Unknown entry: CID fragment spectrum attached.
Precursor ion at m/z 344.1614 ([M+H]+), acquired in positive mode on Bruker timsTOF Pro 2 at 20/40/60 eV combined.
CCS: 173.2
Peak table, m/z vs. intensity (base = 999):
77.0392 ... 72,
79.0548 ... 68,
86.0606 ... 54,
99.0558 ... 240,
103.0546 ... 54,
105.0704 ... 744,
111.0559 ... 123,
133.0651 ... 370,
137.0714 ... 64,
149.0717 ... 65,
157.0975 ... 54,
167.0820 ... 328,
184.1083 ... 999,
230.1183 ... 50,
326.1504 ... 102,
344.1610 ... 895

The [M+H]+ assignment implies a neutral mass of 344.1614 - 1.0073 = 343.1541 Da.
Formula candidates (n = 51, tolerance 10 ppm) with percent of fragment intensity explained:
C18H21N3O4 +2.7 ppm, 100%
C13H22ClN7O2 +5.2 ppm, 100%
C12H22N7O3P +5.7 ppm, 100%
C11H18FN9O3 +7.2 ppm, 97%
Candidate C18H21N3O4 preferred (+2.7 ppm, RDBE 10); candidates such as C13H22ClN7O2 achieve the same coverage only with more heteroatom kinds.
Explaining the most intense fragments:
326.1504 C18H20N3O3+, loss of water (H2O)
184.1083 C8H14N3O2+, loss of C10H8O2
167.0820 C8H11N2O2+, loss of C10H11NO2
133.0651 C9H9O+, loss of C9H13N3O3
111.0559 C5H7N2O+, loss of C13H15NO3
105.0704 C8H9+, loss of C10H13N3O4
99.0558 C4H7N2O+, loss of C14H15NO3
79.0548 C6H7+, loss of C12H15N3O4
77.0392 C6H5+, loss of C12H17N3O4; phenyl
Substructures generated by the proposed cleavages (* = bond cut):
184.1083 *NC1COCC1Oc1cnn(C)c1
167.0820 *C1COCC1Oc1cnn(C)c1
133.0651 *Cc1ccc2c(c1)COC2
111.0559 *C(*)Oc1cnn(C)c1
We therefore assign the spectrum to Cn1cc(OC2COCC2NC(=O)Cc2ccc3c(c2)COC3)cn1, a compound of formula C18H21N3O4.
